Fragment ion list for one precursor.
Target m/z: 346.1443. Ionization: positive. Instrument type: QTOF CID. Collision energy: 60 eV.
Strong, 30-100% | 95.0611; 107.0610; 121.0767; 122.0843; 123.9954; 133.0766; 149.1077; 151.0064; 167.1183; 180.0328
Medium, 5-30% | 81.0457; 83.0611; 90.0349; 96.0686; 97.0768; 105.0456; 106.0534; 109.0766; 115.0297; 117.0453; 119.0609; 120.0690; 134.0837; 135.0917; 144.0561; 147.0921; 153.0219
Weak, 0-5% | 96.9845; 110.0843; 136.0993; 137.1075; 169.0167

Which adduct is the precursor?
[M+H]+
Proposed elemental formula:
C17H20ClN5O
Which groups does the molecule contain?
aniline nitrogen, nitrile, pyridine, imidazole, aryl chloride
Best-matching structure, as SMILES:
Cc1nc(NCC2CCCOC2c2nccn2C)c(Cl)cc1C#N
Name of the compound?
5-chloro-2-methyl-6-({[(2R,3S)-2-(1-methyl-1H-imidazol-2-yl)oxan-3-yl]methyl}amino)pyridine-3-carbonitrile
